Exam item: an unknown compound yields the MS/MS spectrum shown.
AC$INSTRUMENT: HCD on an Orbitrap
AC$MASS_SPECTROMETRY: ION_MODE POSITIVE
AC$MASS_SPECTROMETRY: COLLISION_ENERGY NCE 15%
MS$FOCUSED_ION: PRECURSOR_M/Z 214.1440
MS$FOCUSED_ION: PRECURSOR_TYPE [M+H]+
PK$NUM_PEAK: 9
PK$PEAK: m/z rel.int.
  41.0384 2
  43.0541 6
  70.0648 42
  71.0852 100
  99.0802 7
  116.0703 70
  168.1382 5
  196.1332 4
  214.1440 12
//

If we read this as [M+H]+, the neutral should be 214.1440 - 1.0073 = 213.1367 Da.
One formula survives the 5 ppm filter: C11H19NO3, +1.1 ppm off, RDBE 3.
Assigned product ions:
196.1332 C11H18NO2+, loss of water (H2O)
168.1382 C10H18NO+, loss of formic acid (or H2O + CO) (CH2O2)
116.0703 C5H10NO2+, loss of C6H10O
99.0802 C6H11O+, loss of C5H9NO2
71.0852 C5H11+, loss of C6H9NO3
70.0648 C4H8N+, loss of C7H12O3
43.0541 C3H7+, loss of C8H13NO3
Possible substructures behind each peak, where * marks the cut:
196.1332 *C(=O)C1(NC(=O)C(C)C(C)C)CCC1
168.1382 *C1(NC(=O)C(C)C(C)C)CCC1
116.0703 *NC1(C(=O)O)CCC1
99.0802 *C(=O)C(C)C(C)C
So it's CC(C)C(C)C(=O)NC1(C(=O)O)CCC1, which fits C11H19NO3.
